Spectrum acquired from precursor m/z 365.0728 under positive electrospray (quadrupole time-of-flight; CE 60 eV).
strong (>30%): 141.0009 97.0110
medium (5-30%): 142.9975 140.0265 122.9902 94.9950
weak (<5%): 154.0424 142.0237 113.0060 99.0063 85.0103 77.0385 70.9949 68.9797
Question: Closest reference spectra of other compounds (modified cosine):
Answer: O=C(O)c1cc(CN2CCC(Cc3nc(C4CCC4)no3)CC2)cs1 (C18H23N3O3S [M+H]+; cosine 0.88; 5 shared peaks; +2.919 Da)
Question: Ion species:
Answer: [M+H]+
Question: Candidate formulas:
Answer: C17H17ClN2O3S (+1.9 ppm), C15H8N8O4 (-3.6 ppm), C11H19ClF2N2O5S (-4.4 ppm); 154 CHNOPSFCl formulas within 10 ppm
Question: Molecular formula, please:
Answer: C17H17ClN2O3S
Question: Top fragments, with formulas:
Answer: 141.0009 C6H5O2S+; 140.0265 C7H7ClN+; 122.9902 C6H3OS+; 97.0110 C5H5S+; 94.9950 C5H3S+
Question: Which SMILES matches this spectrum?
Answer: CN(Cc1csc(C(=O)O)c1)C1CCN(c2ccccc2Cl)C1=O
